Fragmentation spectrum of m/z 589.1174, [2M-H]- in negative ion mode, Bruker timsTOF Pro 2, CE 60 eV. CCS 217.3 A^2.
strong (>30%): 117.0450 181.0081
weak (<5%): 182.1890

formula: C12H13N3O4S
precursor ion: C24H25N6O8S2-
fragments: 181.0081 C7H5N2O2S-; 117.0450 C7H5N2-
smiles: Cc1ncc(S(=O)(=O)N2CCCC2C(=O)O)cc1C#N
